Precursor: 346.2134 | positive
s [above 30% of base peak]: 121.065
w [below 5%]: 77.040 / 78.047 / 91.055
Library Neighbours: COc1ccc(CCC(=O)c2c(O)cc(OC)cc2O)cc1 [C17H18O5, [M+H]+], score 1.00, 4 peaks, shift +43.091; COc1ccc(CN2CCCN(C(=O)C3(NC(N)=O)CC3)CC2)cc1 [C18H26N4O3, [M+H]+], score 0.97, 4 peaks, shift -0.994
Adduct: [M+H]+
Candidate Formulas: C11H29ClFN7O2 (+1.7 ppm), C19H27N3O3 (+2.6 ppm), C9H25F2N9O3 (+3.7 ppm), C24H27NO (-9.1 ppm); 27 CHNOPSFCl formulas within 10 ppm
Formula: C19H27N3O3
Precursor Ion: C19H28N3O3+
Diagnostic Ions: 121.065 = methoxybenzyl; 91.055 = benzyl/tropylium; 77.040 = phenyl
Smiles: COc1ccc(COCC(O)CN2CCC(c3cn[nH]c3)CC2)cc1
Name: 1-[(4-methoxyphenyl)methoxy]-3-[4-(1H-pyrazol-4-yl)piperidin-1-yl]propan-2-ol
Instrument: Bruker timsTOF Pro 2
Collision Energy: 40 eV
Ccs: 178.3
